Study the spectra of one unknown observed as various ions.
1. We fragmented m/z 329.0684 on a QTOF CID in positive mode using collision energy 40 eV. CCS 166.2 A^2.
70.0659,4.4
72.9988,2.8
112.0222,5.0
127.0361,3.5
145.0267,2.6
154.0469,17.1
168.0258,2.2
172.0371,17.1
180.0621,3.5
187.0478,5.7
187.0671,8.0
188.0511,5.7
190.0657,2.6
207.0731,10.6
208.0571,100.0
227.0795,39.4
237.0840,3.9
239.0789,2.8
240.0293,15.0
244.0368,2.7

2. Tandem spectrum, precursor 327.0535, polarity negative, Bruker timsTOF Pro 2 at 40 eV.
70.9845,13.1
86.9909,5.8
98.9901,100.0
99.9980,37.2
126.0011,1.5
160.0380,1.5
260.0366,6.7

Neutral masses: 328.0611 from 329.0684 as [M+H]+; 328.0608 from 327.0535 as [M-H]-.
FORMULA	C13H11F3N4OS
FRAGMENTS	from the [M+H]+ precursor, 240.0293 C11H8F2NOS+, 208.0571 C11H8F2NO+, 188.0511 C11H7FNO+, 172.0371 C8H5F3N+, 70.0659 C4H8N+
SMILES	c1nn[nH]c1SC1CCN(c2ccccc2C(F)(F)F)C1=O
NAME	3-(1H-1,2,3-triazol-5-ylsulfanyl)-1-[2-(trifluoromethyl)phenyl]pyrrolidin-2-one
